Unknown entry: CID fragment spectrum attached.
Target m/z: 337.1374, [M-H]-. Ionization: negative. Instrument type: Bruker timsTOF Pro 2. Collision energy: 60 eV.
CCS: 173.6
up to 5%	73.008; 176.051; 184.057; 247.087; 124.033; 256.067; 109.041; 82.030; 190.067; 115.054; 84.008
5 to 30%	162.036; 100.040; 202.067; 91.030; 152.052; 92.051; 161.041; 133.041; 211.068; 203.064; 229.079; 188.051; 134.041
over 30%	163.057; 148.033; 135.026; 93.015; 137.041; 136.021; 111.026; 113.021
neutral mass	338.1442
precursor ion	C17H19F2N2O3-
fragments	162.036 C9H5FNO-, 113.021 C6H3F2-, 93.015 C6H2F-
formula	C17H20F2N2O3
rdbe	8
groups	amide, alcohol, benzene ring, pyrrolidine, aryl fluoride
smiles	CC(=O)N1CC(O)CC1C(=O)NC1(c2ccc(F)cc2F)CCC1
